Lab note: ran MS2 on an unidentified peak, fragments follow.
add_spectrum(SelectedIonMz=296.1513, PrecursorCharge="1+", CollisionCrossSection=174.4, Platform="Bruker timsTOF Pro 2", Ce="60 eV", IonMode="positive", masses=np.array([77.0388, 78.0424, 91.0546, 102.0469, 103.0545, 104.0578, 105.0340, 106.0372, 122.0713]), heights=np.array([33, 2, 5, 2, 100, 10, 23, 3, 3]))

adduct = [M+H]+
formula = C16H17N5O
smiles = c1(-c2cnc(CNC3CCc4ncnn4C3)o2)ccccc1
